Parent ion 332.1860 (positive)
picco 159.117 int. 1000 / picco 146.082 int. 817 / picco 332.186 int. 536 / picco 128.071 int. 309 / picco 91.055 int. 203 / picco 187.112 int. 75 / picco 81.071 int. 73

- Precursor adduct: [M+H]+
- Neutral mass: 331.1784
- State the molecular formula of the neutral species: C19H25NO4
- Assigned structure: O=C(O)CC1CN(C(=O)C2CCC(c3ccccc3)CC2)CCO1
- MS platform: Bruker timsTOF Pro 2
- Collision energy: 20 eV
- Collision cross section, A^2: 184.0
